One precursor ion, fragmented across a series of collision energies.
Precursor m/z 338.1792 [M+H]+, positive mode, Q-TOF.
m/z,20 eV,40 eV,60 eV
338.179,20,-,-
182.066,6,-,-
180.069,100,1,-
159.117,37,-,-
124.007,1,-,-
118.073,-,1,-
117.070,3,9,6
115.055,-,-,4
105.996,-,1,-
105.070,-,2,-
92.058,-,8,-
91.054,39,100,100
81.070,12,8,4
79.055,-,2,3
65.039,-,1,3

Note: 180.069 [C6H14NO3S+] is the top peak at low CE, replaced by 91.054 [C7H7+] once the energy is high.
Question: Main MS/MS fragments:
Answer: 180.069 C6H14NO3S+; 159.117 C12H15+; 91.054 C7H7+; 81.070 C6H9+
Question: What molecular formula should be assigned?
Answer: C18H27NO3S
Question: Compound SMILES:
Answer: CC(C)CS(=O)(=O)CC(=O)NC1CCCC1Cc1ccccc1
